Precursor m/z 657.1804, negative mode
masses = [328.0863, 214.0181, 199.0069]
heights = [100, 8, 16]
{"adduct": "[2M-H]-", "formula": "C14H19NO6S", "smiles": "O=C(O)C(NS(=O)(=O)c1cc2c(cc1C)OCO2)C(C)CC", "instrument": "Bruker timsTOF Pro 2", "collision_energy": "40 eV", "ccs": "231.0"}
